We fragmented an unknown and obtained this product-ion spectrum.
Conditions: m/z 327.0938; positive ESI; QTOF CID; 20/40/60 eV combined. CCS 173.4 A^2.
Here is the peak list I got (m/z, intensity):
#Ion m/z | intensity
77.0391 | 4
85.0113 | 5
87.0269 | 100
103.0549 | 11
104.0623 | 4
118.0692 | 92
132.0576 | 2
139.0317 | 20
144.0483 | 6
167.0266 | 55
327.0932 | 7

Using [M+H]+, the arithmetic 327.0938 - 1.0073 gives 326.0865 Da for M.
We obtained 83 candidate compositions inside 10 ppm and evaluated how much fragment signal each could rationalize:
C10H16F2N4O4S +1.5 ppm, 100%
C13H18N4O2S2 -1.8 ppm, 100%
C11H12F2N8S -2.6 ppm, 100%
C15H19ClN2O2S +2.9 ppm, 100%
Fragment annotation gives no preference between C15H19ClN2O2S and C13H18N4O2S2; C15H19ClN2O2S is the formula (+2.9 ppm, RDBE 7).
So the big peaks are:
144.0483 C6H10NOS+, loss of C9H10ClNO
139.0317 C6H7N2S+, loss of C9H13ClO2
118.0692 C5H12NS+, loss of C10H8ClNO2
103.0549 C8H7+, loss of C7H13ClN2O2S
87.0269 C4H7S+, loss of C11H13ClN2O2
Spectrum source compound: N(Cc1cc(Cl)cc2c1OCC2)C(=O)N(C)C1CCSC1, C15H19ClN2O2S.
The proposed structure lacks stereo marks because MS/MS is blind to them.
